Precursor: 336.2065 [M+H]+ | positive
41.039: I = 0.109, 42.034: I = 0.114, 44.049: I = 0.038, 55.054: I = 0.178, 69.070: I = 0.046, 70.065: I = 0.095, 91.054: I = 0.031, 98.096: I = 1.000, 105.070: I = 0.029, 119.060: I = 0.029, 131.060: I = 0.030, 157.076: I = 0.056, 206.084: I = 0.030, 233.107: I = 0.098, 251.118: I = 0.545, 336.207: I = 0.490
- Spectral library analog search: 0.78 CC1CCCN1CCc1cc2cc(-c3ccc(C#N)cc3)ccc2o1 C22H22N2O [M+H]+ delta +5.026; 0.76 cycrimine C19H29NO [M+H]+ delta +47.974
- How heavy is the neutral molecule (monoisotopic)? 335.1998
- Possible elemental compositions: C13H26F5N3O (-1.1 ppm), C21H25N3O (-1.6 ppm), C16H25F4N3 (+2.3 ppm), C13H27ClFN7 (-2.5 ppm), C15H30ClN3O3 (+4.9 ppm); 9 CHNOPSFCl formulas within 5 ppm
- State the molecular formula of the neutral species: C21H25N3O
- Major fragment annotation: 251.118 C16H15N2O+, 98.096 C6H12N+, 55.054 C4H7+
- Write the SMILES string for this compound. c1ccc(OCCn2c(CN3CCCCC3)nc3ccccc32)cc1
- Instrument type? Orbitrap ID-X, MSn scans merged into one pseudo-MS2
- Collision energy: merged NCE 15/20/30/40/60
